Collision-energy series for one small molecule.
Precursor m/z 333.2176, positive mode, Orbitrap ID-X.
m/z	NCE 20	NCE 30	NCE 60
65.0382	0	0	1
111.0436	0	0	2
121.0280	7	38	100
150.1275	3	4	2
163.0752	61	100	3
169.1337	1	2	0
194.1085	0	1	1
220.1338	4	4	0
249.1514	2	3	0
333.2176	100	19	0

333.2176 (C19H29N2O3+) dominates at low energy and 121.0280 (C7H5O2+) at high energy.
ADDUCT: [M+H]+
FRAGMENTS: 163.0752 C10H11O2+, 121.0280 C7H5O2+
FORMULA: C19H28N2O3
SMILES: CC(C)Oc1ccc(C(=O)N2CCCN(C3CCOC3)CC2)cc1
